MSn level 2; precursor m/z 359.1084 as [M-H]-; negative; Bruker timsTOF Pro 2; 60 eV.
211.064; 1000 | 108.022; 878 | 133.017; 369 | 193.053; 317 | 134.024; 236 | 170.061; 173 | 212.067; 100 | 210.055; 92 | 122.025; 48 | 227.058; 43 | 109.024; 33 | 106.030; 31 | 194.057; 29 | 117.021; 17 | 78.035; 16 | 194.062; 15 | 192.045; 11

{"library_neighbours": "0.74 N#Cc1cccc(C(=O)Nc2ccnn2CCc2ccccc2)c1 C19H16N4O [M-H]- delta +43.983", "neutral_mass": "360.1144", "formula": "C18H20N2O4S", "fragments": "211.064 C13H9NO2-; 134.024 C7H4NO2-; 133.017 C7H3NO2-", "groups": "amide; phenol; sulfonamide; benzene ring; piperidine", "smiles": "O=C(Nc1cc(S(=O)(=O)N2CCCCC2)ccc1O)c1ccccc1"}
